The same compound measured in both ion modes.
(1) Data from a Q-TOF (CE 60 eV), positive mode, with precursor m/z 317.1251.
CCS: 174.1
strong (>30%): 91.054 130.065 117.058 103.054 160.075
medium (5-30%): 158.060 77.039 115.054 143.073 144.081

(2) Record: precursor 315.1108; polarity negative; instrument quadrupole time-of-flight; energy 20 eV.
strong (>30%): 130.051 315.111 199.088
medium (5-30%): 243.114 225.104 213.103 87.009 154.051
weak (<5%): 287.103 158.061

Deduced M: 316.1178 from 317.1251 as [M+H]+, 316.1181 from 315.1108 as [M-H]-.
Write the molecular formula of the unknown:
C15H16N4O4
Main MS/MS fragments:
from the [M-H]- precursor, 130.051 C5H8NO3-, 87.009 C3H3O3-
Suggested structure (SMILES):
Cc1cccc(-n2cc(C(=O)N3CCOC(C(=O)O)C3)nn2)c1
